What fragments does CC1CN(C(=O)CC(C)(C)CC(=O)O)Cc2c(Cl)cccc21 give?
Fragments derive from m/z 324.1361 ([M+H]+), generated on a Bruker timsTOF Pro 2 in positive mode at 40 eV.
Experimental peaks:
BEGIN PEAKS
165.0472 (100) (C10H10Cl+)
208.0533 (82) (C11H11ClNO+)
278.1315 (81) (C16H21ClNO+)
182.0742 (32) (C10H13ClN+)
130.0781 (23) (C10H10+)
129.0706 (13) (C10H9+)
173.0845 (11) (C11H11NO+)
180.0587 (11) (C10H11ClN+)
83.0500 (11) (C5H7O+)
190.0421 (9) (C11H9ClN+)
306.1262 (8) (C17H21ClNO2+)
155.0733 (4) (C11H9N+)
125.0163 (3) (C7H6Cl+)
115.0763 (2) (C6H11O2+)
END PEAKS
